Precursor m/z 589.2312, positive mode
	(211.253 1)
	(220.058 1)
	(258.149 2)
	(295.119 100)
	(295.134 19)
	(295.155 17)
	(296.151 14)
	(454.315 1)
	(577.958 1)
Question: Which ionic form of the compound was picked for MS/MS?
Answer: [2M+H]+
Question: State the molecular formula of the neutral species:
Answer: C16H14N4O2
Question: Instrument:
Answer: Bruker timsTOF Pro 2
Question: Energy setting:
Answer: 20 eV
Question: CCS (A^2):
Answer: 229.4
